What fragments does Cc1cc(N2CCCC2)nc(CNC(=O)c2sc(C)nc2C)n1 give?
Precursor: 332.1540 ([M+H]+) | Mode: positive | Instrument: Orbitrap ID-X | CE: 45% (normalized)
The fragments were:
# +++ (over 30%)
70.065 [C4H8N+]	140.017 [C6H6NOS+]
# ++ (5 to 30%)
107.060 [C6H7N2+]	112.022 [C5H6NS+]	176.119 [C10H14N3+]	219.125 [C11H15N4O+]	286.111 [C14H16N5S+]	302.106 [C14H16N5OS+]	304.121 [C14H18N5OS+]	314.145 [C16H20N5S+]	332.155 [C16H22N5OS+]
# + (up to 5%)
114.037 [C5H8NS+]
